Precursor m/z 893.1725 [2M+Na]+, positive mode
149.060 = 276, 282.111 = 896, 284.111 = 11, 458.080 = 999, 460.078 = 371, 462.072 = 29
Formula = C21H22ClNO5S
Precursor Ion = C42H44Cl2N2NaO10S2+
Smiles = O=C(NCc1ccc2c(c1)OCCO2)C1(S(=O)(=O)c2ccc(Cl)cc2)CCCC1
Instrument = Bruker timsTOF Pro 2
Collision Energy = 60 eV
Ccs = 282.6
